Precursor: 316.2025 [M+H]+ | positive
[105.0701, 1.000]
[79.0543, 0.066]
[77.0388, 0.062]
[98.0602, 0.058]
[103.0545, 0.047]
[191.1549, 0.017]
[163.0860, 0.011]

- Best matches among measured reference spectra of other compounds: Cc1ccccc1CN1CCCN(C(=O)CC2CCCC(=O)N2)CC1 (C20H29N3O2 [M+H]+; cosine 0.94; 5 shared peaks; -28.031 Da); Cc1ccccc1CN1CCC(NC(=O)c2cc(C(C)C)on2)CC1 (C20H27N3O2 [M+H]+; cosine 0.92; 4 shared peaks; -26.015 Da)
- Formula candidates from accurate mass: C10H27ClFN7O (+0.8 ppm), C18H25N3O2 (+1.7 ppm), C15H26FN3O3 (-1.9 ppm), C8H26FN9OS (-4.1 ppm), C13H23F2N7 (-9.8 ppm); 18 CHNOPSFCl formulas within 10 ppm
- Empirical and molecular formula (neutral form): C18H25N3O2
- Diagnostic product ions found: 77.0388 = phenyl
- Which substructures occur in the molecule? amide, lactam, tertiary amine, benzene ring, piperazine
- Which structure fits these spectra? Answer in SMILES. Cc1cccc(CN2CCN(C(=O)C3CCCC(=O)N3)CC2)c1
- MS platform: Bruker timsTOF Pro 2
- Which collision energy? 40 eV
- CCS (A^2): 178.4
